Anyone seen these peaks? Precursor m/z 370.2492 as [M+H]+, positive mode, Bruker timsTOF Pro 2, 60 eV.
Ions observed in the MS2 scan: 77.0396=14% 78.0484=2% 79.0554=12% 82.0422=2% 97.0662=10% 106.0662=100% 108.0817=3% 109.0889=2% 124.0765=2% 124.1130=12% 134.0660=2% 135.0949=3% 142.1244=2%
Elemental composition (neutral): C22H31N3O2
Which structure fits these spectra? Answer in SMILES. Cc1cnc(C(=O)N2CCC(C3(NC(=O)C4CC4(C)C)CC3)CC2)c(C)c1
